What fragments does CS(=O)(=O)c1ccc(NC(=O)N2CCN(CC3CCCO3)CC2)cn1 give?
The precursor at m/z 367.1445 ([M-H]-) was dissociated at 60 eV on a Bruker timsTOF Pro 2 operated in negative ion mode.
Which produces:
strong (>30%): 91.029 [C5H3N2-] 118.017 171.024 288.160 [C15H20N4O2-]
medium (5-30%): 89.014 [C5HN2-] 90.021 119.025 [C6H3N2O-] 133.041 [C7H5N2O-] 135.018 148.053 [C7H6N3O-] 155.996 156.000 [C5H4N2O2S-] 169.008 [C6H5N2O2S-] 177.051 197.003 [C7H5N2O3S-]
weak (<5%): 78.985 [CH3O2S-] 135.053 182.989 262.137
Collision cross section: 211.6
